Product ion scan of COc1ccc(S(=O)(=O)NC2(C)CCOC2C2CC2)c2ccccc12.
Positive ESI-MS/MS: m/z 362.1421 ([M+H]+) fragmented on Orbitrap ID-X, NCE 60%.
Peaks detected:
30-100%: [43.0177 [C2H3O+] 69.0332 [C4H5O+] 81.0695 [C6H9+] 125.0958 [C8H13O+] 145.0647 [C10H9O+] 173.0598 175.0756]
5-30%: [41.0384 [C3H5+] 55.0540 [C4H7+] 79.0539 [C6H7+] 82.0648 [C5H8N+] 83.0488 [C5H7O+] 91.0539 [C7H7+] 128.0618 [C10H8+] 142.0411 [C10H6O+] 155.0602]
